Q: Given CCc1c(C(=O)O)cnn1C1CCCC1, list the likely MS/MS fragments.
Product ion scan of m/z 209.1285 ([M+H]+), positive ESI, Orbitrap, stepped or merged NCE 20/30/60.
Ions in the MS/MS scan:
[41.0385, 104] [42.0337, 37] [69.0444, 395] [69.0695, 266] [97.0757, 106] [123.0550, 59] [141.0655, 999] [209.1284, 235]
